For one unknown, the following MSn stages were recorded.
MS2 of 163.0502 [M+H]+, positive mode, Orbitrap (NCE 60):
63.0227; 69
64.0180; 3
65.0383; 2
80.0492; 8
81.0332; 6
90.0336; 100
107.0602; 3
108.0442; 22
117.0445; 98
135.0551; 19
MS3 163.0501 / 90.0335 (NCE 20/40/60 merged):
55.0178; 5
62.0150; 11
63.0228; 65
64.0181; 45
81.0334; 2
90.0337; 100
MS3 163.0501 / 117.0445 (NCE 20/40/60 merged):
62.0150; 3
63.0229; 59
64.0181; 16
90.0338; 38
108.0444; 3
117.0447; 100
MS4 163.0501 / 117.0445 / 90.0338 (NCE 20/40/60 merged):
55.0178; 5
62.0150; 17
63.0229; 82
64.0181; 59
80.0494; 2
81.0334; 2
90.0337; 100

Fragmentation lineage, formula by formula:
C8H7N2O2+, minus CH2O2 gives C7H5N2+, minus CHN gives C6H4N+
Q: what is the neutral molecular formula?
C8H6N2O2
Elucidated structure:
O=C(O)c1cc2cccn2cn1
Name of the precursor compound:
Pyrrolo[1,2-c]pyrimidine-3-carboxylic acid
